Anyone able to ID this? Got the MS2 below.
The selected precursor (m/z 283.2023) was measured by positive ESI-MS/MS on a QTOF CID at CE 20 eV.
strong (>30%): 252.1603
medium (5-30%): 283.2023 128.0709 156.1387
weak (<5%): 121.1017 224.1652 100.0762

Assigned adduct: [M+H]+. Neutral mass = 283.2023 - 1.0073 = 282.1950 Da.
Against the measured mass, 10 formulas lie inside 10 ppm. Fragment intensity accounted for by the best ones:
C8H26N8OS 0.0 ppm, 84%
C15H26N2O3 +2.4 ppm, 100%
C13H28F2N2S +3.2 ppm, 82%
Result: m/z 121.1017 explained (C9H13+, C15H26N2O3); not explained (C8H26N8OS).
Fragment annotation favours C15H26N2O3, with a +2.4 ppm error and RDBE of 4.
Fragment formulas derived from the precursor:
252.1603 C14H22NO3+, loss of methylamine (CH5N)
156.1387 C9H18NO+, loss of C6H9NO2
128.0709 C6H10NO2+, loss of C9H17NO
121.1017 C9H13+, loss of C6H14N2O3
Q: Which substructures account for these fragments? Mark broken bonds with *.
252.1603 *C(=O)CCCC(=O)N1CCC2(CCOCC2)C1C
156.1387 *N1CCC2(CCOCC2)C1C
128.0709 *C(=O)CCCC(=O)NC
Annotated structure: N-methyl-5-{1-methyl-8-oxa-2-azaspiro[4.5]decan-2-yl}-5-oxopentanamide (C15H26N2O3), CNC(=O)CCCC(=O)N1CCC2(CCOCC2)C1C
Heads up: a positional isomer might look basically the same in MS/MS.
